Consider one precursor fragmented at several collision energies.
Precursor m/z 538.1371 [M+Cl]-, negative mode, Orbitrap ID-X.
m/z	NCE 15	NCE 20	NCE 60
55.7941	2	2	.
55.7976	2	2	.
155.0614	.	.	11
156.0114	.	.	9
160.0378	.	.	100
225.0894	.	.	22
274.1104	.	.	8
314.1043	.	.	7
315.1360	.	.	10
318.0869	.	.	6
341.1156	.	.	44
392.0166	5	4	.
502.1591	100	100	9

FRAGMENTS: 502.1591 C26H19F3N7O-; 341.1156 C19H13N6O-; 225.0894 C11H9N6-
FORMULA: C26H20F3N7O
SMILES: Cc1ccc(C(=O)Nc2cccc(C(F)(F)F)c2)cc1Nc1nc(-c2cccnc2)nc2c1cnn2C
NAME: NVP-BHG712
